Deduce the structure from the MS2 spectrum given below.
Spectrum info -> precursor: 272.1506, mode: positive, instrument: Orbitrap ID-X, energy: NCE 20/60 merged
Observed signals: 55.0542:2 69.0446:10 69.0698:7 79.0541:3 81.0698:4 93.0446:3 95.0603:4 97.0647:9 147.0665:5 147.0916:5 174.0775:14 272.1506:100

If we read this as [M+H]+, the neutral should be 272.1506 - 1.0073 = 271.1433 Da.
7 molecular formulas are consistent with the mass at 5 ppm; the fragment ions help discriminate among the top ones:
C14H17N5O 0.0 ppm, 100%
C11H18FN5O2 -4.2 ppm, 71%
C13H21NO5 +5.0 ppm, 39%
Fragment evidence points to C14H17N5O; deviation 0.0 ppm, 9 rings plus double bonds.
Main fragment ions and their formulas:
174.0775 C8H8N5+, loss of C6H10O
147.0665 C7H7N4+, loss of C7H11NO
97.0647 C6H9O+, loss of C8H9N5
81.0698 C6H9+, loss of C8H9N5O
79.0541 C6H7+, loss of C8H11N5O
69.0698 C5H9+, loss of C9H9N5O
69.0446 C3H5N2+, loss of C11H13N3O
Fragment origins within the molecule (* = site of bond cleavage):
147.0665 *c1cc(-n2ccnc2)ncn1
69.0446 *n1ccnc1
Pretty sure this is c1cn(-c2cc(N3CCC4(CCOC4)C3)ncn2)cn1 - formula checks out as C14H17N5O.
